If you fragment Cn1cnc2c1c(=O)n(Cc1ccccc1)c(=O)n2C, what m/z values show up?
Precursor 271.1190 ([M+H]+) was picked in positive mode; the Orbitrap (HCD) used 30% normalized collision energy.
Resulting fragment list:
high (30-100%)	91.054 138.066 271.119
mid (5-30%)	117.069 193.072 215.047
low (0-5%)	110.071 197.036
